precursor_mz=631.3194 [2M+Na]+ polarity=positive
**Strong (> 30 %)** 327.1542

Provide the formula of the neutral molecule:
C14H20N6O2
Product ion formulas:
327.1542 C14H20N6NaO2+
How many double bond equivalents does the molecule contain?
8
Which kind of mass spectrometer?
Bruker timsTOF Pro 2
Energy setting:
40 eV
Collision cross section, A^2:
249.3
